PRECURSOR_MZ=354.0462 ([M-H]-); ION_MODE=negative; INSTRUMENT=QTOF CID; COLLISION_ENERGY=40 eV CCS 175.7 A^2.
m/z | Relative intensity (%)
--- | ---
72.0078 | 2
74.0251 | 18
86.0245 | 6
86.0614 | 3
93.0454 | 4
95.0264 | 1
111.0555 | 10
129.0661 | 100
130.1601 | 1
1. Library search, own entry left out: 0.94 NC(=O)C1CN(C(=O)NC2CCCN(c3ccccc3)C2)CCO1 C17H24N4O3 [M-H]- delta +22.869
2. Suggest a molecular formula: C14H18BrN3O3
3. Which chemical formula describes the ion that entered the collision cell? C14H17BrN3O3-
4. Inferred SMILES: CC(NC(=O)N1CCOC(C(N)=O)C1)c1ccc(Br)cc1
